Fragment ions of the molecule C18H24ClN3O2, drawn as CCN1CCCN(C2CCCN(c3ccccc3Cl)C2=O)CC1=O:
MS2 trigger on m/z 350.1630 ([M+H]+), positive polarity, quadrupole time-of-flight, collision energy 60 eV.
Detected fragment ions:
	72.081 = 29
	82.066 = 27
	84.081 = 35
	130.067 = 9
	138.011 = 39
	140.027 = 14
	143.074 = 12
	144.081 = 9
	178.043 = 62
	180.058 = 100
	193.066 = 9
	221.085 = 12
